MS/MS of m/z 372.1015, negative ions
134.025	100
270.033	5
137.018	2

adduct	[M-H]-
formula	C20H20ClNO4
fragments	270.033 C15H9ClNO2-, 134.025 C7H4NO2-
smiles	COC(=O)COc1cccc(NC(=O)C2(c3cccc(Cl)c3)CCC2)c1
instrument	Bruker timsTOF Pro 2
collision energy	60 eV
ccs	193.3
